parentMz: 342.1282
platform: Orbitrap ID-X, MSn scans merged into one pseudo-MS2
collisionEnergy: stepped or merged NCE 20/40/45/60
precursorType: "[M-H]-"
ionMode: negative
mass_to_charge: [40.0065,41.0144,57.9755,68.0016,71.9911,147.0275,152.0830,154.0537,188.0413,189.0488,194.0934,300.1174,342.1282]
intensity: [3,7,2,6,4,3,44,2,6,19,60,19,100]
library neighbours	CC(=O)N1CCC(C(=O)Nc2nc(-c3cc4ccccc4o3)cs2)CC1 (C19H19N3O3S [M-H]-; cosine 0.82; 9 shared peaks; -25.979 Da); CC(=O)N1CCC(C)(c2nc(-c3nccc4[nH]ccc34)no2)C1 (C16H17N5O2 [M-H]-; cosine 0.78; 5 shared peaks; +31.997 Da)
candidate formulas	C18H21N3O2S (+0.1 ppm), C16H15F2N7 (-0.7 ppm), C26H17N (-1.8 ppm), C12H24Cl2FN5O (+3.7 ppm); 29 CHNOPSFCl formulas within 5 ppm
formula	C18H21N3O2S
neutral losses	C2H2O (ketene) to 300.1174
smiles	CC(=O)N1CCC(C(=O)Nc2nc(-c3ccccc3C)cs2)CC1
